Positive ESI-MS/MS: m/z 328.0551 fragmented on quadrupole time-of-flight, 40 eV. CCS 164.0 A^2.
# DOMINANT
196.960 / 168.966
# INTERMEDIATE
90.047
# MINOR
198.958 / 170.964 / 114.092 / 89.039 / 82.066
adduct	[M+H]+
formula	C14H18BrNO3
smiles	COC1CC(CO)N(C(=O)c2cccc(Br)c2C)C1
